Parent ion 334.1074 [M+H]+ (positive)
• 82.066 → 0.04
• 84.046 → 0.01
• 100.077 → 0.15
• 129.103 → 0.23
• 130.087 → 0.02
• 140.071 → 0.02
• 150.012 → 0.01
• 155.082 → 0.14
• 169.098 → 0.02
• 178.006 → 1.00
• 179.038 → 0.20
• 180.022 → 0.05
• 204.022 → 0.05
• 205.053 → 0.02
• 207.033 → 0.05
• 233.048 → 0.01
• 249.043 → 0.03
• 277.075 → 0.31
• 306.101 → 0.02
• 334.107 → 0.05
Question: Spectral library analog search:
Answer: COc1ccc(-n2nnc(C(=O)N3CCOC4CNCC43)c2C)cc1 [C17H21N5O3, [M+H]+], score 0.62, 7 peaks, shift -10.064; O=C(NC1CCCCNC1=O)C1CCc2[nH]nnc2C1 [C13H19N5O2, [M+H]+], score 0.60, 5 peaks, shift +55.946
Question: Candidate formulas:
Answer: C12H17ClFN5O3 (-0.8 ppm), C15H16ClN5O2 (+2.6 ppm), C9H18ClF2N5O4 (-4.2 ppm), C10H16FN7O3S (-5.4 ppm), C12H26Cl2NO3P (-7.8 ppm); 74 CHNOPSFCl formulas within 10 ppm
Question: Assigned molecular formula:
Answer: C15H16ClN5O2
Question: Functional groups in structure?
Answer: amide; benzene ring; aryl chloride
Question: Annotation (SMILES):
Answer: CCNC(=O)C1CN(C(=O)c2cn(-c3cccc(Cl)c3)nn2)C1
Question: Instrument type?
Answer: Bruker timsTOF Pro 2
Question: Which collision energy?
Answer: 20 eV
Question: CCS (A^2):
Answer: 183.8
